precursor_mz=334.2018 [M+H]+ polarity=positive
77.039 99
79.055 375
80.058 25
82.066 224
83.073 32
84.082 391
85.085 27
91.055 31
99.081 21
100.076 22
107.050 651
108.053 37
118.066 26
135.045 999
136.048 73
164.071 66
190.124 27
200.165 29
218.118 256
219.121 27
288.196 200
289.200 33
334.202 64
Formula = C19H27NO4
Fragments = 288.196 C18H26NO2+; 218.118 C13H16NO2+; 135.045 C8H7O2+; 107.050 C7H7O+; 84.082 C5H10N+; 82.066 C5H8N+; 79.055 C6H7+; 77.039 C6H5+
Smiles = C1CCC(COC2CCN(C(C(=O)O)c3ccccc3)CC2)OC1
Name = 2-{4-[(oxan-2-yl)methoxy]piperidin-1-yl}-2-phenylacetic acid
Instrument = Bruker timsTOF Pro 2
Collision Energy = 40 eV
Ccs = 182.3
